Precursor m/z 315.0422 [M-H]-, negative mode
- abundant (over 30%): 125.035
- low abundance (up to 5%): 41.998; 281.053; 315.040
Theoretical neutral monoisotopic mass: 316.0493
Which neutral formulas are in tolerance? C13H11F3N2O2S (+0.5 ppm), C18H14ClFS (+1.9 ppm), C18H8N2O4 (+3.4 ppm), C10H18ClFN2O2S2 (+4.0 ppm), C10H13ClN6O2S (-4.6 ppm); 41 CHNOPSFCl formulas within 5 ppm
Composition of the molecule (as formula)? C13H11F3N2O2S
Determine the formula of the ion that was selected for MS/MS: C13H10F3N2O2S-
Structure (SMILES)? O=c1cc(CSCc2cccc(C(F)(F)F)c2)[nH]c(=O)[nH]1
Instrument: Orbitrap ID-X
CE: NCE 20%
